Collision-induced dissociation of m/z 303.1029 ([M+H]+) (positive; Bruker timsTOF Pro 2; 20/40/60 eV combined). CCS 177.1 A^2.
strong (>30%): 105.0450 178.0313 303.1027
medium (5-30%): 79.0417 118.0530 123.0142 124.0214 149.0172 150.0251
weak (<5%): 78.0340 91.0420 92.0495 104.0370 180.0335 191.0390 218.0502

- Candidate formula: C13H14N6OS
- Which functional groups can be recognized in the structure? thioether, pyridine
- Write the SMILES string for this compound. CC(C)c1nc(CSc2n[nH]c(-c3cccnc3)n2)no1
- Name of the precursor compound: 3-[3-({[5-(propan-2-yl)-1,2,4-oxadiazol-3-yl]methyl}sulfanyl)-1H-1,2,4-triazol-5-yl]pyridine
